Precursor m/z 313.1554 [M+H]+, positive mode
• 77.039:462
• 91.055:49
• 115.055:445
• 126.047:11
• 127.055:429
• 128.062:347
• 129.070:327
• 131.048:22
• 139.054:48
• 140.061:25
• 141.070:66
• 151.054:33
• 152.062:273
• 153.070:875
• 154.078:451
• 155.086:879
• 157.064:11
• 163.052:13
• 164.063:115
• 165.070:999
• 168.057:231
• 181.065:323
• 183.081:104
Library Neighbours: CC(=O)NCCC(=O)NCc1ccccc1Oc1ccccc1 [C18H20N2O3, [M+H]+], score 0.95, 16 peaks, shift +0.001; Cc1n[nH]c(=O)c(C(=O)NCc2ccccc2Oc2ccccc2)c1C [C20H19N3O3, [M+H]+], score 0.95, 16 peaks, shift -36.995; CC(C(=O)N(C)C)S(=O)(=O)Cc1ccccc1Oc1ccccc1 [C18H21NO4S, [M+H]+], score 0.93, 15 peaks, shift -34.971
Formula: C18H20N2O3
Precursor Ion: C18H21N2O3+
Smiles: CCC(=O)NCC(=O)NCc1ccccc1Oc1ccccc1
Instrument: Bruker timsTOF Pro 2
Collision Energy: 60 eV
Ccs: 248.1
